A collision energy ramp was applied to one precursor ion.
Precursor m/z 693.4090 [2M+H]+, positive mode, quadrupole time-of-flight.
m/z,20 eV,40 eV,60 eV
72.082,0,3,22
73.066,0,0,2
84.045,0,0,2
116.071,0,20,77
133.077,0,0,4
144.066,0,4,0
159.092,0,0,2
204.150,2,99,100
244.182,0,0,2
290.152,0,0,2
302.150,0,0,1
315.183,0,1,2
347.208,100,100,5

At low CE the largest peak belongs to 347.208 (C18H27N4O3+); by high CE, 204.150 (C12H18N3+) is largest.
{"formula": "C18H26N4O3", "smiles": "COC(=O)NC(C)(C)C(=O)Nc1ccc2c(ccn2CCN(C)C)c1"}
